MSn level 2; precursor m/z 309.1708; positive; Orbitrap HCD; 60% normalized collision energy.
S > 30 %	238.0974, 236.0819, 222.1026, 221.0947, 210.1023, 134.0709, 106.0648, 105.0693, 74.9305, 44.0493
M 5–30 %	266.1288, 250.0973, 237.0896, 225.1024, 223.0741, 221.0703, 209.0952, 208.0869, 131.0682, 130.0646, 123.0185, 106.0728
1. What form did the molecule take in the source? [M+H]+
2. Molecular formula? C18H20N4O
3. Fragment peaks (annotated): 238.0974 C14H12N3O+; 237.0896 C14H11N3O+; 236.0819 C14H10N3O+; 222.1026 C14H12N3+; 221.0947 C14H11N3+; 210.1023 C13H12N3+; 105.0693 C8H9+; 44.0493 C2H6N+
4. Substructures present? tertiary amine, nitrile, benzene ring, pyridine
5. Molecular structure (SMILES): N1(C)CCc2nc(N)c(C#N)c(-c3ccccc3OCC)c2C1
